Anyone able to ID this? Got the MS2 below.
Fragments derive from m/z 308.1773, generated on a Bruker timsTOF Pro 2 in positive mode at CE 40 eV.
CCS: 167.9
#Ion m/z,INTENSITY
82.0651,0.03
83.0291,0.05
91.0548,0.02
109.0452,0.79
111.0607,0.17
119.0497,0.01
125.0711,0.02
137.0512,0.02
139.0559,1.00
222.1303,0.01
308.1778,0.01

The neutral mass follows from [M+H]+ as 308.1773 - 1.0073 = 307.1700 Da.
Accurate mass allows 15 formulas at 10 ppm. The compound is C16H22FN3O2 (+1.4 ppm, 7 rings plus double bonds).
Product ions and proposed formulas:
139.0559 C8H8FO+, loss of C8H15N3O
111.0607 C7H8F+, loss of C9H15N3O2
109.0452 C7H6F+, loss of C9H17N3O2; fluorobenzyl
83.0291 C5H4F+, loss of C11H19N3O2
82.0651 C5H8N+, loss of C11H15FN2O2
Structural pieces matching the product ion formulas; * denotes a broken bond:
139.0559 *Cc1cc(F)ccc1OC
111.0607 *Cc1cc(F)ccc1*
109.0452 *Cc1cc(F)ccc1*
82.0651 *C1CCN(*)CC1
Thus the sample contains 1-{1-[(5-fluoro-2-methoxyphenyl)methyl]piperidin-4-yl}imidazolidin-2-one (C16H22FN3O2), drawn as C1CN(Cc2cc(F)ccc2OC)CCC1N1CCNC1=O.
